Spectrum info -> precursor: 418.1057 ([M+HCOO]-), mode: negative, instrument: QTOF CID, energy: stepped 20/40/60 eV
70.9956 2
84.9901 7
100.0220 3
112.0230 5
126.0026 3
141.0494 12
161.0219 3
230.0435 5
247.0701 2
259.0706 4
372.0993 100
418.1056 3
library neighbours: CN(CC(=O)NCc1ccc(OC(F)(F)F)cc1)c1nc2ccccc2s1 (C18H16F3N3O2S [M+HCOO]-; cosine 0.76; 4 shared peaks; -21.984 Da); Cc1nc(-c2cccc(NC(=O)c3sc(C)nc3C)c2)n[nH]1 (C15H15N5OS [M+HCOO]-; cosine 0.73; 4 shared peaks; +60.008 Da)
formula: C16H18F3N3O2S
precursor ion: C17H19F3N3O4S-
fragments: 372.0993 C16H17F3N3O2S-; 230.0435 C10H7F3NO2-; 161.0219 C7H4F3O-; 141.0494 C6H9N2S-; 112.0230 C5H6NS-; 84.9901 CF3O-
smiles: Cc1nc(C)c(CNC(=O)NC(C)c2ccc(OC(F)(F)F)cc2)s1
